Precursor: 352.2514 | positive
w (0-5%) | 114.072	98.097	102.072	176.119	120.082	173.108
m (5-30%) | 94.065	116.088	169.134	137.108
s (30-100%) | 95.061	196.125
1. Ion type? [M+H]+
2. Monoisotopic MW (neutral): 351.2434
3. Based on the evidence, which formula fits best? C18H30FN5O
4. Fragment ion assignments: 196.125 C10H15FN3+, 169.134 C9H17N2O+, 116.088 C6H11FN+, 114.072 C6H9FN+, 102.072 C5H9FN+, 98.097 C6H12N+, 95.061 C5H7N2+, 94.065 C6H8N+
5. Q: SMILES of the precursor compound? CN(CC(=O)NCC1CCC1)CC1CC(F)CN1Cc1nccn1C
6. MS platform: Bruker timsTOF Pro 2
7. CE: 40 eV
8. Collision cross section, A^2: 187.1
